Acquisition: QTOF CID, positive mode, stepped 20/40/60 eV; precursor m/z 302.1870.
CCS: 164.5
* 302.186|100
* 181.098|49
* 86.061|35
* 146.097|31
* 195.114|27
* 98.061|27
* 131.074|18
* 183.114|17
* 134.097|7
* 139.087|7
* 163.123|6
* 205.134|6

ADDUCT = [M+H]+
NEUTRAL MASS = 301.1790
FORMULA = C17H23N3O2
GROUPS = amide; lactam; aniline nitrogen; benzene ring
SMILES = CN1CCN(C(=O)CC2CCCC(=O)N2)Cc2ccccc21
NAME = 6-[2-(1-methyl-2,3,4,5-tetrahydro-1H-1,4-benzodiazepin-4-yl)-2-oxoethyl]piperidin-2-one
